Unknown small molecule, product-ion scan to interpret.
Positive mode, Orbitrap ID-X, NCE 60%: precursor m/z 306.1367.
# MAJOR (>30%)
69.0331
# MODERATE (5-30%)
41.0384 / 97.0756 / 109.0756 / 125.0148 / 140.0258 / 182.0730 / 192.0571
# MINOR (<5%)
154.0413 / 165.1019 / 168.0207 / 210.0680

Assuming [M+H]+, what neutral mass results? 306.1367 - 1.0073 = 305.1294 Da.
Candidates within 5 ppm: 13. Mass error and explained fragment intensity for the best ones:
C16H20ClN3O -0.2 ppm, 100%
C15H20N3O2P +0.4 ppm, 100%
C14H16FN5O2 +2.0 ppm, 100%
C12H21FN3O3P -3.4 ppm, 97%
Although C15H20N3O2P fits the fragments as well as C16H20ClN3O does, the formula is C16H20ClN3O (-0.2 ppm, RDBE 8).
Main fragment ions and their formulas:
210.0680 C11H13ClNO+, loss of C5H8N2
192.0571 C11H11ClN+, loss of C5H10N2O
182.0730 C10H13ClN+, loss of C6H8N2O
140.0258 C7H7ClN+, loss of C9H14N2O
125.0148 C7H6Cl+, loss of C9H15N3O; chlorobenzyl
109.0756 C6H9N2+, loss of C10H12ClNO
97.0756 C5H9N2+, loss of C11H12ClNO
69.0331 C4H5O+, loss of C12H16ClN3
41.0384 C3H5+, loss of C13H16ClN3O
Structural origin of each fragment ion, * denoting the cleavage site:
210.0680 *CC(C)C(=O)Nc1cc(Cl)ccc1C
140.0258 *Nc1cc(Cl)ccc1C
125.0148 *c1cc(Cl)ccc1C
109.0756 *Cn1nc(C)cc1C
Conclusion: N-(5-chloro-2-methylphenyl)-3-(3,5-dimethyl-1H-pyrazol-1-yl)-2-methylpropanamide, C16H20ClN3O, Cc1cc(C)n(CC(C)C(=O)Nc2cc(Cl)ccc2C)n1.
